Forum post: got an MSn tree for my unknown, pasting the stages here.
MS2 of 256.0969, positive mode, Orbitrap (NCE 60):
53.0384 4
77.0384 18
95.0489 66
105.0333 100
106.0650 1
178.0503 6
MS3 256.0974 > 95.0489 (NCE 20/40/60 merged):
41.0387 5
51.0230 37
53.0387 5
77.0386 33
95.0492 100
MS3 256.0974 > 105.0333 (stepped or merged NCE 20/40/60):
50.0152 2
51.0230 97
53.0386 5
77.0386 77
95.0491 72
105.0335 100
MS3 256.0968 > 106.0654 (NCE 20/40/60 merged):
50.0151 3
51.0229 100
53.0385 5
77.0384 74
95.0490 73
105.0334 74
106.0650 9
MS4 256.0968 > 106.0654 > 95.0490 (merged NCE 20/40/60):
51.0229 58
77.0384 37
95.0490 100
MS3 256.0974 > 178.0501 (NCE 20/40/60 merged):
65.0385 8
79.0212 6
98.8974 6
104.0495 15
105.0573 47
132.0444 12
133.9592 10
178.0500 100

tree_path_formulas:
C15H14NO3+ -(C8H9NO2)-> C7H5O+
C15H14NO3+ -(C8H6O3)-> C7H8N+
C15H14NO3+ -(C6H6)-> C9H8NO3+
Q: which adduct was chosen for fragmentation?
[M+H]+
Candidate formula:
C15H13NO3
Chemical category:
Organooxygen compounds / Carbonyl compounds
Identify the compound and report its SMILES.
O=C(c1ccccc1)c1ccc2n1CCC2C(=O)O
What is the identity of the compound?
Ketorolac
